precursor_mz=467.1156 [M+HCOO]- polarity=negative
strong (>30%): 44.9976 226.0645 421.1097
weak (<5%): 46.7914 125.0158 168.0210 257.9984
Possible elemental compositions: C12H22F3N4O7P (-1.0 ppm), C19H23ClN4O3S (-1.3 ppm), C17H17ClF2N8O (-1.9 ppm), C11H22Cl2F2N8O3 (+3.3 ppm); 117 CHNOPSFCl formulas within 5 ppm. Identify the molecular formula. C19H23ClN4O3S. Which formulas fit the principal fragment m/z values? 421.1097 C19H22ClN4O3S-. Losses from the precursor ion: CH2O2 (formic acid from the adduct) to 421.1097. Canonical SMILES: c1(N2CCN(S(=O)(=O)CCNC(=O)Cc3ccccc3Cl)CC2)ccccn1. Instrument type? Orbitrap ID-X. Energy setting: 15% (normalized).
